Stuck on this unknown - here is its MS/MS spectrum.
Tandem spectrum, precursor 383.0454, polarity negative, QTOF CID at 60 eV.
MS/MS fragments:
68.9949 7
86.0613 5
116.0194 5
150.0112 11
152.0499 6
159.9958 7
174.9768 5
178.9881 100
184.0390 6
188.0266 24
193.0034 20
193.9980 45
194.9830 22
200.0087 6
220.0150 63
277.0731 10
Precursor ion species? [M-H]-. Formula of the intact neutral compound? C14H16ClF3N2O3S. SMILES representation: CC(=O)N1CCC(NS(=O)(=O)c2ccc(Cl)cc2C(F)(F)F)CC1.
